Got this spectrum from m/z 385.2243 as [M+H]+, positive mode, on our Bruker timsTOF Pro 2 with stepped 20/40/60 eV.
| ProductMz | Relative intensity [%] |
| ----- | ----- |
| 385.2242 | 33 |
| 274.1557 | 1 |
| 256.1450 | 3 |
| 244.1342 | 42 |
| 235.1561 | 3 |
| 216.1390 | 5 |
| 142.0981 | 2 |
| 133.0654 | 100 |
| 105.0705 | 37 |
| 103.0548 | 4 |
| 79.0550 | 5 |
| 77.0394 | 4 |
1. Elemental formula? C21H28N4O3
2. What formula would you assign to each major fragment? 244.1342 C15H18NO2+, 235.1561 C12H19N4O+, 216.1390 C14H18NO+, 133.0654 C9H9O+, 105.0705 C8H9+, 103.0548 C8H7+, 79.0550 C6H7+, 77.0394 C6H5+
3. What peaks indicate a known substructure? 77.0394 = phenyl
4. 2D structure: c1c(C)cc(C)cc1C(=O)N1CCCC(C(=O)Nc2ccn(CCOC)n2)C1
5. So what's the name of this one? 1-(3,5-dimethylbenzoyl)-N-[1-(2-methoxyethyl)-1H-pyrazol-3-yl]piperidine-3-carboxamide
